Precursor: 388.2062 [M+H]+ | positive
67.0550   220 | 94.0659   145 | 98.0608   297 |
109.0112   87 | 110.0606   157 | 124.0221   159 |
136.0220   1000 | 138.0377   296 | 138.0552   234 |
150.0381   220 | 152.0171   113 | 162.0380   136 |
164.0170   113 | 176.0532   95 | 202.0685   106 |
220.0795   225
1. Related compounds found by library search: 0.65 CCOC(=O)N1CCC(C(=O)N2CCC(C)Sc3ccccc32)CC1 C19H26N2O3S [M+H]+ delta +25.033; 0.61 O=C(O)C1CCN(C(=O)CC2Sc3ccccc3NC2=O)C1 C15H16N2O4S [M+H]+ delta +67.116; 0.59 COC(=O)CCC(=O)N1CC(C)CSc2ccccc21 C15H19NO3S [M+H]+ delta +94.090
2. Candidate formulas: C21H26F5N (+1.0 ppm), C21H29N3O2S (+2.3 ppm), C14H26FN9OS (+6.2 ppm), C22H30NO3P (+6.7 ppm), C20H28F3NO3 (-8.3 ppm); 69 CHNOPSFCl formulas within 10 ppm
3. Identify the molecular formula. C21H29N3O2S
4. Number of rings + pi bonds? 9
5. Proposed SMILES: CC1CCN(C(=O)C2CCN(C(=O)N3CCCC3)CC2)c2ccccc2S1
6. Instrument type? Bruker timsTOF Pro 2
7. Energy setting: 60 eV
8. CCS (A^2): 191.1
